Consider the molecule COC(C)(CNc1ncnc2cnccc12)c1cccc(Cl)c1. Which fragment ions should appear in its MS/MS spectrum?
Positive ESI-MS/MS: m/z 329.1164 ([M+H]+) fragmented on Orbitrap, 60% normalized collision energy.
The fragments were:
220.0872 100
146.0713 72
116.0620 66 C9H8+
115.0542 53 C9H7+
256.0638 50
147.0665 43 C7H7N4+
221.0950 27
125.0152 17 C7H6Cl+
229.0531 16
151.0310 13 C9H8Cl+
280.0639 11 C16H11ClN3+
160.0869 10
132.0557 8 C7H6N3+
42.0339 6
168.0574 6 C9H11ClN+
119.0603 6
297.0908 6 C16H14ClN4+
131.0477 5 C7H5N3+
270.0796 5
143.0604 5
